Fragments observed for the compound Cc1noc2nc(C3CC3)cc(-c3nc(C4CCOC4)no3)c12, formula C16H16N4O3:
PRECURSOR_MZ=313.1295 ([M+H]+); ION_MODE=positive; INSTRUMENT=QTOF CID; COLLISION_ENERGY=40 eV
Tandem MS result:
mz,intensity
243.0883,46
187.0505,77
159.0559,61
145.0768,50
132.0449,50
131.0610,40
118.0654,43
116.0500,100
CCS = 176.6
